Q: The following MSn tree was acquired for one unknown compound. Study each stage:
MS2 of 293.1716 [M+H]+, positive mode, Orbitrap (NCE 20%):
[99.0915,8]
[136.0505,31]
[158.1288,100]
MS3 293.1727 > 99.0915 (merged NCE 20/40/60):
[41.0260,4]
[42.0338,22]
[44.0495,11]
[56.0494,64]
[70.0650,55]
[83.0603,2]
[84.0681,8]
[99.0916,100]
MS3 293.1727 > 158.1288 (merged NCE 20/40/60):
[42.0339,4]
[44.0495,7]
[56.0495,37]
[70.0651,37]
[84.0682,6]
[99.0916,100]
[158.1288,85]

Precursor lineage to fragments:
C13H21N6O2+ -(C8H10N4O2)-> C5H11N2+
C13H21N6O2+ -(C6H5N3O)-> C7H16N3O+
Formula	C13H20N6O2
Smiles	CNC(=O)CN1CCN(C(=O)Nc2ccnnc2C)CC1
